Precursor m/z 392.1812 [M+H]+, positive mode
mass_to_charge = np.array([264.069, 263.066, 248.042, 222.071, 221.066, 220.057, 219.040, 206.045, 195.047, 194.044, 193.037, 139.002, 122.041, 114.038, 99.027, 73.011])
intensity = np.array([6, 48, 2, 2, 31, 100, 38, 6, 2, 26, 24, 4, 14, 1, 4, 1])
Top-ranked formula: C20H26FN3O2S
Propose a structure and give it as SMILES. CC(NC(=O)N1CCC(COC)CC1)c1sc(-c2ccc(F)cc2)nc1C
Instrument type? Bruker timsTOF Pro 2
Collision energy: 60 eV
CCS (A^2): 200.5
